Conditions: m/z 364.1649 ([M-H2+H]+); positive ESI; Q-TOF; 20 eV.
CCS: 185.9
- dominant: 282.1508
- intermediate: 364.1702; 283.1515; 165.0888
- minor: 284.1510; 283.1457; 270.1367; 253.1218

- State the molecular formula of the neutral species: C21H23N3O3
- Assign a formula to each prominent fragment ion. 282.1508 C18H20NO2+
- Structure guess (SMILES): COc1cc2c(cc1OC)C(c1ccccc1)N(Cc1nnc(C)o1)CC2
- Name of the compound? 6,7-dimethoxy-2-[(5-methyl-1,3,4-oxadiazol-2-yl)methyl]-1-phenyl-1,2,3,4-tetrahydroisoquinoline
